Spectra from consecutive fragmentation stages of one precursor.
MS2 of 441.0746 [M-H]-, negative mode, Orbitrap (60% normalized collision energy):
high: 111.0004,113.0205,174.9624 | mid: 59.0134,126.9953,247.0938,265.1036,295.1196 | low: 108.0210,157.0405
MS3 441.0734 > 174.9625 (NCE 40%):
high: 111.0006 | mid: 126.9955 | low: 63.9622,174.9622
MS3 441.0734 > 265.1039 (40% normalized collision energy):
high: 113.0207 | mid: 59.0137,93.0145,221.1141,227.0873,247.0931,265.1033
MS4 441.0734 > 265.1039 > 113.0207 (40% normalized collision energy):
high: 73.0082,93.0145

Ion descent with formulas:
C21H20ClF2O4S- -(C15H16F2O2)-> C6H4ClO2S-
FORMULA: C21H21ClF2O4S
CLASS: Fatty Acyls / Fatty acids and conjugates
SMILES: O=C(O)CCC1CCC(c2cc(F)ccc2F)(S(=O)(=O)c2ccc(Cl)cc2)CC1
